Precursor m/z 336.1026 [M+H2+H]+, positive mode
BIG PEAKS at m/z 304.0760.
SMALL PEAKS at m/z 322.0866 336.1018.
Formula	C15H13ClFN5O
Smiles	C1CN(c2nccn3cnnc23)CC(c2ccc(F)cc2Cl)O1
Instrument	Bruker timsTOF Pro 2
Collision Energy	20 eV
Ccs	180.0
